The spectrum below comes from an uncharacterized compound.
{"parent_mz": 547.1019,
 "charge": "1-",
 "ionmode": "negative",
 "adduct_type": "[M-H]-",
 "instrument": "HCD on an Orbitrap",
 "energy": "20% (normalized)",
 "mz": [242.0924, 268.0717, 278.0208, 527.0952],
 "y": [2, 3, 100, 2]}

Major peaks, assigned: 278.0208 C9H4F8N-
The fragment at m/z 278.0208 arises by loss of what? C14H11N3O3
Which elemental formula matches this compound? C23H16F8N4O3
Rings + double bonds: 14
Compound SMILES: CNC(=O)c1cc(Oc2ccc(NC(=O)Nc3cc(C(F)(C(F)(F)F)C(F)(F)F)ccc3F)cc2)ccn1
What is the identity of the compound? APS6-45
